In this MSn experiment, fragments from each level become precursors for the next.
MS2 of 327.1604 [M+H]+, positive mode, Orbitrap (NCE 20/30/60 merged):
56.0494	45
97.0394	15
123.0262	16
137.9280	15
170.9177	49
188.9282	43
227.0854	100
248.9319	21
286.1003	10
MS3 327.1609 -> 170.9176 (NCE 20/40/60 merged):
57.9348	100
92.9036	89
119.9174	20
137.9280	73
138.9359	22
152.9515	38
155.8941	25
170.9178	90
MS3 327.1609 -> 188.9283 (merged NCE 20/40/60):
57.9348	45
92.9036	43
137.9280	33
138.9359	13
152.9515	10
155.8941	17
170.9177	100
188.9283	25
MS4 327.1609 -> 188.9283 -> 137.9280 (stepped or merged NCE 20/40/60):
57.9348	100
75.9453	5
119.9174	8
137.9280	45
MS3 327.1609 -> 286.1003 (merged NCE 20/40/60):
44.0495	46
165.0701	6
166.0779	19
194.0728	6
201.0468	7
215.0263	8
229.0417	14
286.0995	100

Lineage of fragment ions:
C13H23N6O2S+ -(H9O2)-> C13H14N6S+
Q: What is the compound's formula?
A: C13H22N6O2S
Q: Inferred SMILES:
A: [N-]=[N+]=NCCCNC(=O)CCCCC1SCC2NC(=O)NC21
Q: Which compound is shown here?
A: N-(3-Azidopropyl)biotinamide
